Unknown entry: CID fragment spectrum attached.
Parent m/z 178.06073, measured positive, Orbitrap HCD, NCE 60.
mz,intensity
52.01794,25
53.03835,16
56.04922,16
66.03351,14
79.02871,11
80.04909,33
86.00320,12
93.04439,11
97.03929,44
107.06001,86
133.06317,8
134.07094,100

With [M+H]+ as the ion type, we get M = 178.06073 - 1.0073 = 177.0535.
Within 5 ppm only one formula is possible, C8H7N3O2, with an error of -2.1 ppm and RDBE 7.
Interpretation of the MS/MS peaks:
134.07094 C7H8N3+, loss of carbon dioxide (CO2)
133.06317 C7H7N3+, loss of CHO2
Suggested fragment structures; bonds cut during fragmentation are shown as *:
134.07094 *c1nccn2cc(C)nc12
133.06317 *c1nccn2cc(C)nc12
Identification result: 2-methylimidazo[1,2-a]pyrazine-8-carboxylic acid (C8H7N3O2) with SMILES Cc1cn2ccnc(C(=O)O)c2n1.
